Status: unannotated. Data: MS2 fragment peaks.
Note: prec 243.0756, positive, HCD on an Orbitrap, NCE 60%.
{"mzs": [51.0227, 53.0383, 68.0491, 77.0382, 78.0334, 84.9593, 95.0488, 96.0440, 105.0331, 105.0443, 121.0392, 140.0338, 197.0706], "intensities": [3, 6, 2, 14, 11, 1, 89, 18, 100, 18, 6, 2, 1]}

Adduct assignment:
[M+H]+
From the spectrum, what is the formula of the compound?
C13H10N2O3
Identify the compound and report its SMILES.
O=C(Nc1cnccc1C(=O)O)c1ccccc1
